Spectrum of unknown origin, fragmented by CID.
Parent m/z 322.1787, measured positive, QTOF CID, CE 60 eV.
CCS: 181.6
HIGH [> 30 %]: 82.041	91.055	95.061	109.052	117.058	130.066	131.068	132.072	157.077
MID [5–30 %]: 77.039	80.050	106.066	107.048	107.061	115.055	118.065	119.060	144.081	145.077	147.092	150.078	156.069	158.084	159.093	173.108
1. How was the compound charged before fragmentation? [M+H]+
2. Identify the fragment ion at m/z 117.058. C8H7N+
3. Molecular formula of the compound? C17H19N7
4. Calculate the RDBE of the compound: 12
5. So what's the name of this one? 3-(1-methyl-1H-pyrazol-5-yl)-8-{5-methyl-[1,2,4]triazolo[4,3-c]pyrimidin-7-yl}-8-azabicyclo[3.2.1]oct-2-ene
6. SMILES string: Cc1nc(N2C3C=C(c4ccnn4C)CC2CC3)cc2nncn12
